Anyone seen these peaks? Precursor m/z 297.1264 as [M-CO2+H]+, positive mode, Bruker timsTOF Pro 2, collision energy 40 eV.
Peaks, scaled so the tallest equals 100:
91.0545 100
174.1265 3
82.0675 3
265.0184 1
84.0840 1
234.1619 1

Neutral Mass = 340.1093
Precursor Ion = C14H21N2O3S+
Fragments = 91.0545 C7H7+
Diagnostic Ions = 91.0545 = benzyl/tropylium
Formula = C15H20N2O5S
Rdbe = 7
Groups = carboxylic acid; amide; sulfonamide; benzene ring; piperidine
Smiles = O=C(O)CC(=O)NC1CCN(S(=O)(=O)Cc2ccccc2)CC1
